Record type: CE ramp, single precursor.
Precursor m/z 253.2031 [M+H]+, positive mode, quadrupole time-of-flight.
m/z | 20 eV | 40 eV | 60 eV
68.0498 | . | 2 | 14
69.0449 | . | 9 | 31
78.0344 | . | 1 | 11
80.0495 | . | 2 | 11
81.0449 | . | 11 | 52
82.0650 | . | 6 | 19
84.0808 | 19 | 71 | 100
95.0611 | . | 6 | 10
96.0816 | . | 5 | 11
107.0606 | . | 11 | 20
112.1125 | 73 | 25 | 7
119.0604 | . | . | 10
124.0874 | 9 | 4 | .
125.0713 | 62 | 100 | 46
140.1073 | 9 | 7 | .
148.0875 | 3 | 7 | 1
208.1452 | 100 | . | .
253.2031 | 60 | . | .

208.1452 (C11H18N3O+) rules the low-energy spectrum, and 84.0808 (C5H10N+) rules the high-energy one.
Note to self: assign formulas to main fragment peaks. 208.1452 C11H18N3O+, 125.0713 C6H9N2O+, 112.1125 C7H14N+, 107.0606 C6H7N2+, 96.0816 C6H10N+, 95.0611 C5H7N2+, 84.0808 C5H10N+, 82.0650 C5H8N+
Which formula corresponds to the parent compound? C13H24N4O
Write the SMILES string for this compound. CN(C)CC1(NCC(O)Cn2cccn2)CCC1
